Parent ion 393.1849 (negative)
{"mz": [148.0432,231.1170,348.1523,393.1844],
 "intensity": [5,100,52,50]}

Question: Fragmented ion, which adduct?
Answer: [M-H]-
Question: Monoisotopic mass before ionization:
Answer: 394.1926
Question: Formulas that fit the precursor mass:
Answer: C20H30N2O4S (-1.1 ppm), C20H36ClFS2 (-2.3 ppm), C15H28ClFN6O3 (+6.7 ppm); 86 CHNOPSFCl formulas within 10 ppm
Question: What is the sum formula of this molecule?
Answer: C20H30N2O4S
Question: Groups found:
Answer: amide, methoxy, sulfonamide, benzene ring, piperidine
Question: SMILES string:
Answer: COCc1cccc(CC(=O)N2CCCC(S(=O)(=O)NC3CCCC3)C2)c1
Question: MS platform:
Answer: Bruker timsTOF Pro 2
Question: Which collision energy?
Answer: 20 eV
Question: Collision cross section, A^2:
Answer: 201.4
